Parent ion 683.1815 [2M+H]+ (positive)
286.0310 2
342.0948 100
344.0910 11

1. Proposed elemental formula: C14H19N3O3S2
2. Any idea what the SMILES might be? CC(C)(C)S(=O)(=O)CCNC(=O)c1cc(-c2cccs2)n[nH]1
3. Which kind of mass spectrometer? Bruker timsTOF Pro 2
4. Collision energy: 20 eV
5. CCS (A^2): 260.7
